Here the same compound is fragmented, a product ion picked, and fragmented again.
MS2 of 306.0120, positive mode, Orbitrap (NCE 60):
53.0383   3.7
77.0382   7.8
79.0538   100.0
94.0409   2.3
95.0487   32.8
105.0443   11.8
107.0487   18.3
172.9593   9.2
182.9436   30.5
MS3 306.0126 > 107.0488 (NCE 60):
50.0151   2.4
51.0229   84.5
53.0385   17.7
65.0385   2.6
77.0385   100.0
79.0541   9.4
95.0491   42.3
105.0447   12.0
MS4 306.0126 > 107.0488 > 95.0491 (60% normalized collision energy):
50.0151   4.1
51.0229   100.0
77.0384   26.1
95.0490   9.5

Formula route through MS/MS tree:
C14H13BrNO2+ -(C7H6BrNO)-> C7H7O+ -(C)-> C6H7O+
ADDUCT: [M+H-H2O]+
FORMULA: C14H14BrNO3
SMILES: O=C(NCCC(O)c1ccoc1)c1cccc(Br)c1
